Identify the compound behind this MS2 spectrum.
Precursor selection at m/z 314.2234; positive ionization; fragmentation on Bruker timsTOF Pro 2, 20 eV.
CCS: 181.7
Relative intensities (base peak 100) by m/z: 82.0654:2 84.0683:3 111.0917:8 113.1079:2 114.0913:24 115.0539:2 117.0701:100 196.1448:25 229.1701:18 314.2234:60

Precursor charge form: [M+H]+. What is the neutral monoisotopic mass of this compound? 313.2154. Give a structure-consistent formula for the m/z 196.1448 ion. C10H18N3O+. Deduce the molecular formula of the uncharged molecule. C19H27N3O. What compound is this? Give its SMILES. C1CC1NC(=O)C(C)N1CCN(CC=Cc2ccccc2)CC1.
